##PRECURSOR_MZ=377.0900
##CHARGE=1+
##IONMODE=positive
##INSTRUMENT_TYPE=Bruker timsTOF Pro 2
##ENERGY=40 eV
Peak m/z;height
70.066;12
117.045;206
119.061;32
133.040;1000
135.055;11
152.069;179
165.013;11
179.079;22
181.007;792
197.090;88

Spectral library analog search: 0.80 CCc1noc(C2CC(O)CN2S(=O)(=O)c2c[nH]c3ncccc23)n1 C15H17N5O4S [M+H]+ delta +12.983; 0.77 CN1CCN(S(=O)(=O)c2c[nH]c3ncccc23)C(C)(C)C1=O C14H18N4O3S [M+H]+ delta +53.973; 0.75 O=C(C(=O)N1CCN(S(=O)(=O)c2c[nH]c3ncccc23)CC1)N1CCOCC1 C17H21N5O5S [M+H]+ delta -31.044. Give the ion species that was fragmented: [M+H]+. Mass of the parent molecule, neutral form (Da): 376.0817. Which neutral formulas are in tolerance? C9H10F6N8O2 (-1.0 ppm), C14H15F3N4O3S (+2.7 ppm), C12H15F2N6O4P (-8.8 ppm); 168 CHNOPSFCl formulas within 10 ppm. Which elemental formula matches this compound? C14H15F3N4O3S. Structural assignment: O=C1C(NS(=O)(=O)c2c[nH]c3ncccc23)CCCN1CC(F)(F)F.
